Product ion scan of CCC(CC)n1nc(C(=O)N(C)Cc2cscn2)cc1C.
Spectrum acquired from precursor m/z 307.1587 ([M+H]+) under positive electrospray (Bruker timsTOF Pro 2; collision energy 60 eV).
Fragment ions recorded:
mz,intensity,formula
98.007,9,C4H4NS+
109.040,100,C5H5N2O+
